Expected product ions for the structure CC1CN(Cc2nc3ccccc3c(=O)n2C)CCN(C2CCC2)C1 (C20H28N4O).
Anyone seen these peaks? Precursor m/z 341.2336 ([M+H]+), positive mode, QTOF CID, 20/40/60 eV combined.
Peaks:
|Peak m/z|abundance|
|:---|:---|
|84.082|7|
|96.081|10|
|98.097|27|
|112.113|11|
|138.128|6|
|139.124|7|
|181.170|100|
|341.234|79|
CCS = 181.5
